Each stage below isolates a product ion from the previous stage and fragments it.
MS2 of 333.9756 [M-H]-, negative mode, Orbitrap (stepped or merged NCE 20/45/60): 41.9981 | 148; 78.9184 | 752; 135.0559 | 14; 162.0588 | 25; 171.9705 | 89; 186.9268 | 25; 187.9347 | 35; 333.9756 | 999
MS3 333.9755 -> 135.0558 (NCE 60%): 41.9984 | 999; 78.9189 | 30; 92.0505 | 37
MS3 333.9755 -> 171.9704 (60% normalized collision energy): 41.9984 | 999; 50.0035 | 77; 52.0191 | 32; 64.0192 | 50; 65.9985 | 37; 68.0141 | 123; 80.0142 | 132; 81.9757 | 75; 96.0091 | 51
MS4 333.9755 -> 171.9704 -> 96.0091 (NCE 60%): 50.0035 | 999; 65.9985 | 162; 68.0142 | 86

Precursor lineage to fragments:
C11H13BrNO4S- -(C6H11Br)-> C5H2NO4S-
- Molecular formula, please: C11H14BrNO4S
- Structural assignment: O=C(NS(=O)(=O)C1CCCCC1)c1coc(Br)c1
